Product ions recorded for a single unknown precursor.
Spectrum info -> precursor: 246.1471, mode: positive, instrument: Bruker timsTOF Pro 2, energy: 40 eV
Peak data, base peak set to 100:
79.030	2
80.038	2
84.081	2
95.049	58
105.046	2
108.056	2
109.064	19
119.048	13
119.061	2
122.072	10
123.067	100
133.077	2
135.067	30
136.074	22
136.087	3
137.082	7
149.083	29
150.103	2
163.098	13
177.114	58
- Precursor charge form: [M+H]+
- Neutral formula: C11H15N7
- Which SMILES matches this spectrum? C1CN(c2cc(N)ncn2)CCC1n1ccnn1
